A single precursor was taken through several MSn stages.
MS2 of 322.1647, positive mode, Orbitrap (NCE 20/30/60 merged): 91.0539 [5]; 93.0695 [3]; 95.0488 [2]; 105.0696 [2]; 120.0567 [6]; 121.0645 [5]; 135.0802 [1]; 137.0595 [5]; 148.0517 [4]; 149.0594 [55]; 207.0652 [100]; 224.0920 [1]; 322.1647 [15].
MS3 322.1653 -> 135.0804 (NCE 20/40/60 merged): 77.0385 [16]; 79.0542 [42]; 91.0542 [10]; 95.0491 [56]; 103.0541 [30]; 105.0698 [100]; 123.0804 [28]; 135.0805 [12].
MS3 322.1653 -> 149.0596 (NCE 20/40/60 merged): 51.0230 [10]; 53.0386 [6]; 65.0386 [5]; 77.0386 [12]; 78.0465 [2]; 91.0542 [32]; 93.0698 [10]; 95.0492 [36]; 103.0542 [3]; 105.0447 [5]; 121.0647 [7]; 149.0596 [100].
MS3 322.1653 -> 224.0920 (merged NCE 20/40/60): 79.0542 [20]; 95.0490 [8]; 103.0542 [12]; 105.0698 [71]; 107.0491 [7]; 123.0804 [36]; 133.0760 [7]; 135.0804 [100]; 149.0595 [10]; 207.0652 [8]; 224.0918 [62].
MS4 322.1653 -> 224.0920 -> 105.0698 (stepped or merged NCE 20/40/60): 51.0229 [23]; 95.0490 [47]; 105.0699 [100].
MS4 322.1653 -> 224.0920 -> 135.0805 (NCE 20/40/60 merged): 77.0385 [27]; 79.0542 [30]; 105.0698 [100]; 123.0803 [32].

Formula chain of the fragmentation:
C17H24NO5+ -(C8H13NO4)-> C9H11O+
C17H24NO5+ -(C8H15NO3)-> C9H9O2+
C17H24NO5+ -(C6H10O)-> C11H14NO4+ -(C3H5NO4)-> C8H9+
C17H24NO5+ -(C6H10O)-> C11H14NO4+ -(C2H3NO3)-> C9H11O+
Adduct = [M+H]+
Formula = C17H23NO5
Smiles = Cc1cc(C(=O)NC(C)C2CCCO2)cc(C)c1OCC(=O)O
